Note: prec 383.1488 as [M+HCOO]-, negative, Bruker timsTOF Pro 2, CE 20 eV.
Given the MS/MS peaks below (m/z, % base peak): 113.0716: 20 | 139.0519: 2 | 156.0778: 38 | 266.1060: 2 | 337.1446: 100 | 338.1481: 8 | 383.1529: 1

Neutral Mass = 338.1510
Candidate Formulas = C16H23ClN4O2 (-1.1 ppm), C13H23F5O4 (-3.1 ppm), C21H22O4 (-3.6 ppm), C18H23FO5 (-7.0 ppm), C22H18N4 (-7.5 ppm); 50 CHNOPSFCl formulas within 10 ppm
Formula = C16H23ClN4O2
Rdbe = 7
Groups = lactam; tertiary amine; urea; benzene ring; aryl chloride
Name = N-[2-(4-chlorophenyl)-2-(dimethylamino)ethyl]-5-oxo-1,4-diazepane-1-carboxamide
Smiles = CN(C)C(CNC(=O)N1CCNC(=O)CC1)c1ccc(Cl)cc1
